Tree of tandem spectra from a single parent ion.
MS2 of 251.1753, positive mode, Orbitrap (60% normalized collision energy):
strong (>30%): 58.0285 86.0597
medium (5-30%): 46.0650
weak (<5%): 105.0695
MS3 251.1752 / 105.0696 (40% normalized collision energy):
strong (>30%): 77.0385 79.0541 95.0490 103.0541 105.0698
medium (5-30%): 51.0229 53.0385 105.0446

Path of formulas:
C14H23N2O2+, minus C6H14N2O2 gives C8H9+
Adduct	[M+H]+
Formula	C14H22N2O2
Class	Phenoxy compounds
Name	rivastigmine
Smiles	C(=O)(Oc1cccc(C(C)N(C)C)c1)N(C)CC
